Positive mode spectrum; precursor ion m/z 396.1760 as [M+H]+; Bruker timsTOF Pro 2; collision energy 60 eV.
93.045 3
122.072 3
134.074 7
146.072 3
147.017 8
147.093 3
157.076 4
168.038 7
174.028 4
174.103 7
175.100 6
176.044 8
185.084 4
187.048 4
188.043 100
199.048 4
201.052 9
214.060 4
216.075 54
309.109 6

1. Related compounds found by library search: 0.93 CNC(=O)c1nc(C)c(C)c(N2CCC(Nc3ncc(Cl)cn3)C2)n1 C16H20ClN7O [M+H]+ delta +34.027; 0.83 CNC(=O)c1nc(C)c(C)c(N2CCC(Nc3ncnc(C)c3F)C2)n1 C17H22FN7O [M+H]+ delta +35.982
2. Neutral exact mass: 395.1681
3. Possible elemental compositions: C18H25N3O7 (-1.3 ppm), C17H20F3N7O (+1.5 ppm), C15H29N3O7S (-9.9 ppm); 98 CHNOPSFCl formulas within 10 ppm
4. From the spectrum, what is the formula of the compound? C17H20F3N7O
5. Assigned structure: CNC(=O)c1nc(C)c(C)c(N2CCC(Nc3nccc(C(F)(F)F)n3)C2)n1
